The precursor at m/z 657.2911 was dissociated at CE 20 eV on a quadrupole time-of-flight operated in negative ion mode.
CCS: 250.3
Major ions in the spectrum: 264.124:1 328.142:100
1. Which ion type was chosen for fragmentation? [2M-H]-
2. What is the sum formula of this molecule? C16H19N5O3
3. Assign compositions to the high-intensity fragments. 328.142 C16H18N5O3-
